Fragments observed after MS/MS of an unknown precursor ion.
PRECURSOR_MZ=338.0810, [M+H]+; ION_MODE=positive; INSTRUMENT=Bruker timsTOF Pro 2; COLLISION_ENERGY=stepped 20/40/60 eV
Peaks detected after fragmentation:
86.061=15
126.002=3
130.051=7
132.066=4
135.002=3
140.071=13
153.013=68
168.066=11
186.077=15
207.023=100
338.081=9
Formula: C14H15N3O5S
Rdbe: 9
Groups: carboxylic acid, amide, morpholine, thiophene, pyrimidine
Smiles: O=C(O)C1COCCN1C(=O)CCn1cnc2sccc2c1=O
